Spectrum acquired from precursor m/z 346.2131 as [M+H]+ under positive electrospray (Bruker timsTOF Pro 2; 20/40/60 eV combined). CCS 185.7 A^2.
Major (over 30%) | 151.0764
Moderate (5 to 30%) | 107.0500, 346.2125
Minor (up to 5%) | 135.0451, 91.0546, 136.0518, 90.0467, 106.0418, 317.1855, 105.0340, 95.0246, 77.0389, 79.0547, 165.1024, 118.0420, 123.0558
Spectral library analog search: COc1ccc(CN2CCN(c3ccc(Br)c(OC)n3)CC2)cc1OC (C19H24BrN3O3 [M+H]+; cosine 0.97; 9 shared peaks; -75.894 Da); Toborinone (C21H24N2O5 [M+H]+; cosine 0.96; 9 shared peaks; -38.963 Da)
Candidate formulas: C16H28FN3O4 (-1.6 ppm), C19H27N3O3 (+1.7 ppm), C18H32ClNO3 (-3.6 ppm); 27 CHNOPSFCl formulas within 10 ppm
Proposed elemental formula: C19H27N3O3
What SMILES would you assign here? CCn1nccc1C1OCCC1CNCc1ccc(OC)c(OC)c1
